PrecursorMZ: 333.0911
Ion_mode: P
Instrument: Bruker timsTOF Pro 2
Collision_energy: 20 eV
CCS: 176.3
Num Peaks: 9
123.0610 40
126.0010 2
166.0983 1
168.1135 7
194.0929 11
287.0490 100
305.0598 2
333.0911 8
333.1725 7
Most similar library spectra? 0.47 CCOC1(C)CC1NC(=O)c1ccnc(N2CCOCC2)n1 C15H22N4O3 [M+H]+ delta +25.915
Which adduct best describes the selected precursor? [M+H]+
Formulas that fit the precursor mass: C8H18ClFN6O3S (+1.4 ppm), C16H16N2O4S (+2.2 ppm), C15H21ClO4S (-3.3 ppm), C8H15ClF2N6O4 (+8.1 ppm), C12H18ClN4O3P (+10.0 ppm); 88 CHNOPSFCl formulas within 10 ppm
Predicted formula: C16H16N2O4S
Suggested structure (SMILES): CCOC(=O)c1ccc2c(c1)N(C(=O)c1scnc1C)CCO2
